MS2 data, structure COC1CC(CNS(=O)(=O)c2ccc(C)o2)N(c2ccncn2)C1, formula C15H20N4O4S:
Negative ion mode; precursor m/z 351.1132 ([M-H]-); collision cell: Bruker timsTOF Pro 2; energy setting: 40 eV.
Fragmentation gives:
# & mass & Rel. Int. & Annotation \\
1 & 77.965 & 58 & NO2S- \\
2 & 81.035 & 182 & C5H5O- \\
3 & 82.030 & 48 &  \\
4 & 94.041 & 198 & C4H4N3- \\
5 & 119.061 & 111 & C7H7N2- \\
6 & 120.056 & 76 & C6H6N3- \\
7 & 144.996 & 441 & C5H5O3S- \\
8 & 146.072 & 514 & C8H8N3- \\
9 & 160.007 & 1000 & C5H6NO3S- \\
10 & 175.098 & 64 &  \\
11 & 186.024 & 333 & C7H8NO3S- \\
12 & 319.088 & 318 & C14H15N4O3S- \\
